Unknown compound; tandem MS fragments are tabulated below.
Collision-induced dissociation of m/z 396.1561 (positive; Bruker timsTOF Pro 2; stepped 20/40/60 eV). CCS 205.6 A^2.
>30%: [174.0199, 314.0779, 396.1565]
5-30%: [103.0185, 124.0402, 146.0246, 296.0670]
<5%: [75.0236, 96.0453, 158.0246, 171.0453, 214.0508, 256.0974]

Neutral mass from [M+H]+: 396.1561 - 1.0073 = 395.1488 Da.
Candidate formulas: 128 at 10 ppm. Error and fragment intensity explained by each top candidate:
C14H21N9O3S 0.0 ppm, 67%
C21H21N3O5 +1.8 ppm, 100%
C9H28Cl2N9O2P +1.9 ppm, 80%
C19H26NO6P -2.4 ppm, 100%
C20H26ClNO5 -2.9 ppm, 97%
Rather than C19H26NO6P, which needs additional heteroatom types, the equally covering C21H21N3O5 is selected (+1.8 ppm, RDBE 13).
Observed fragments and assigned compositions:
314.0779 C15H12N3O5+, loss of C6H10
174.0199 C9H4NO3+, loss of C12H18N2O2
146.0246 C8H4NO2+, loss of C13H18N2O3
124.0402 C6H6NO2+, loss of C15H16N2O3
103.0185 C7H3O+, loss of C14H19N3O4
Bond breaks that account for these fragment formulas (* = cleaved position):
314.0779 *N1C(=O)c2ccc(C(=O)N3CC4C(=O)NC(=O)C4C3)cc2C1=O
174.0199 *C(=O)c1ccc2c(c1)C(=O)N(*)C2=O
146.0246 *c1ccc2c(c1)C(=O)N(*)C2=O
124.0402 *CC1C(=O)NC(=O)C1C*
Spectrum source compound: C(=O)(c1ccc2c(c1)C(=O)N(C1CCCCC1)C2=O)N1CC2C(=O)NC(=O)C2C1, C21H21N3O5.
